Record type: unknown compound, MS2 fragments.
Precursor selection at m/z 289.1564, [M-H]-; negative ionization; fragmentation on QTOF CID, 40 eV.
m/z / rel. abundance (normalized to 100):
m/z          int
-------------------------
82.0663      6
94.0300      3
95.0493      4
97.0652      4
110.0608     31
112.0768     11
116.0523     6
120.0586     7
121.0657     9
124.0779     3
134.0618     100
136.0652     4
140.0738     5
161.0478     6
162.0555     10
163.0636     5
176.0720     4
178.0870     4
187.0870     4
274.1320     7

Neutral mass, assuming [M-H]-: 289.1564 + 1.0073 = 290.1637 Da.
Candidates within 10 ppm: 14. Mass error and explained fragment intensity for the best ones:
C9H22N8OS -0.2 ppm, 91%
C16H22N2O3 +2.2 ppm, 95%
C10H23N6O2P +5.7 ppm, 96%
C9H19FN8O2 +7.5 ppm, 94%
Rather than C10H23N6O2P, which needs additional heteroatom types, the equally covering C16H22N2O3 is selected (+2.2 ppm, RDBE 7).
Fragment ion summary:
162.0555 C9H8NO2-, loss of C7H13NO
134.0618 C8H8NO-, loss of C8H13NO2
121.0657 C8H9O-, loss of C8H12N2O2
112.0768 C6H10NO-, loss of C10H11NO2
110.0608 C6H8NO-, loss of C10H13NO2
Substructure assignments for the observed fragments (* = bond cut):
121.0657 *c1cc(C)cc(OC)c1
112.0768 *C1CC(C)CC(=O)N1
110.0608 *C1CC(C)CC(=O)N1
Our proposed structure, COc1cc(C)cc(CNC(=O)C2CC(C)CC(=O)N2)c1, matches the formula C16H22N2O3.
